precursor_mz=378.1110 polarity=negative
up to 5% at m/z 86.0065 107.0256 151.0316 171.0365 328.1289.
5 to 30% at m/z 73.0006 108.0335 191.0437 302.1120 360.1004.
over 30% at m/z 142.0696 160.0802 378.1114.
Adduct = [M-H]-
Formula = C15H20F3N3O3S
Precursor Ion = C15H19F3N3O3S-
Rdbe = 6
Name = 7,7-dimethyl-1-oxo-N-[6-(2,2,2-trifluoroethoxy)pyridin-3-yl]-1lambda4,4-thiazepane-4-carboxamide
Smiles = CC1(C)CCN(C(=O)Nc2ccc(OCC(F)(F)F)nc2)CCS1=O
Instrument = Bruker timsTOF Pro 2
Collision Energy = stepped 20/40/60 eV
Ccs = 189.6
